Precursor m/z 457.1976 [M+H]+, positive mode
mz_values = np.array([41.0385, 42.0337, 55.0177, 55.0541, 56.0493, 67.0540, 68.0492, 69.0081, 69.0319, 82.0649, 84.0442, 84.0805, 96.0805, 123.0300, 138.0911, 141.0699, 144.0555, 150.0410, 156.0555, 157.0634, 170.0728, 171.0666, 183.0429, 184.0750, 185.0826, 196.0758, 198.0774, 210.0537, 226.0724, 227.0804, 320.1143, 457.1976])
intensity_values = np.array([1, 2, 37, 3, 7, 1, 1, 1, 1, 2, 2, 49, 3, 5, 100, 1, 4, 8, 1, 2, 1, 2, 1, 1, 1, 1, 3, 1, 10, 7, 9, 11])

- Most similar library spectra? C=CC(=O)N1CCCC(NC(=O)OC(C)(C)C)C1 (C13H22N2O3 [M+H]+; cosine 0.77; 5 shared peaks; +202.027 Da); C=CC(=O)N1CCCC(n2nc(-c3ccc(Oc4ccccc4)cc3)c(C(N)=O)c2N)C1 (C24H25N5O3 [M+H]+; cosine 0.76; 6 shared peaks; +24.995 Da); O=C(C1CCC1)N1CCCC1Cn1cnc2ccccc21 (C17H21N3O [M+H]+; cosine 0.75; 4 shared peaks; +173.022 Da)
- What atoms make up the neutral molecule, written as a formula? C25H24N6O3
- Inferred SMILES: C=CC(=O)N1CCCC(n2c(=O)n(-c3ccc(Oc4ccccc4)cc3)c3c(N)ncnc32)C1
- Instrument: Orbitrap ID-X, MSn scans merged into one pseudo-MS2
- Which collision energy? merged NCE 20/40/45/60
